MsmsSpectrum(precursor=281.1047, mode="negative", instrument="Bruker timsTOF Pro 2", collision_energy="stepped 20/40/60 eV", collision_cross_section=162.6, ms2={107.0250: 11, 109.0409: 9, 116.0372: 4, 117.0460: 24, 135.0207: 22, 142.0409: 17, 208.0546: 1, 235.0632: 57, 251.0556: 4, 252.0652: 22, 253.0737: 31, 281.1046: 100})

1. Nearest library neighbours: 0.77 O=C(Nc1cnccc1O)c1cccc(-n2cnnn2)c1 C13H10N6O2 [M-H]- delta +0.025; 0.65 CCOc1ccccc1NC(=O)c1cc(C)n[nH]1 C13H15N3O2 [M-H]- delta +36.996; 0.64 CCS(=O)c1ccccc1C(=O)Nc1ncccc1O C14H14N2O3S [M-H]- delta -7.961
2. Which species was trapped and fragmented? [M-H]-
3. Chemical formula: C15H14N4O2
4. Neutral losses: C2H4 (ethylene) to 253.0737, C2H6O (ethanol) to 235.0632
5. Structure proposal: CCOc1ncccc1NC(=O)c1cccc2cn[nH]c12
6. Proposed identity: N-(2-ethoxypyridin-3-yl)-1H-indazole-7-carboxamide
